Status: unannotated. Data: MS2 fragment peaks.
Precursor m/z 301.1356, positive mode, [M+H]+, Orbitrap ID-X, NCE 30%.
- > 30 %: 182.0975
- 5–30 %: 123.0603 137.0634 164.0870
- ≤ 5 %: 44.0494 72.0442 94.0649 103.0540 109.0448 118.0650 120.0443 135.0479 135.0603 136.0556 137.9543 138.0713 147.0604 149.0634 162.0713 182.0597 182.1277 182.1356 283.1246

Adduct [M+H]+ -> M = 301.1356 - 1.0073 = 300.1283 Da
Of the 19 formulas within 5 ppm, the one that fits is C17H17FN2O2 (+3.1 ppm, RDBE 10).
Here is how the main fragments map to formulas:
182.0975 C10H13FNO+, loss of C7H5NO
164.0870 C10H11FN+, loss of C7H7NO2
138.0713 C8H9FN+, loss of C9H9NO2
137.0634 C8H8FN+, loss of C9H10NO2
123.0603 C8H8F+, loss of C9H10N2O2
Substructure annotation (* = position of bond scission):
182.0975 *N1CCOC(c2ccc(F)cc2)C1
123.0603 *CC(*)c1ccc(F)cc1
Output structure O=C(Nc1ccccc1)N1CCOC(c2ccc(F)cc2)C1, formula C17H17FN2O2.
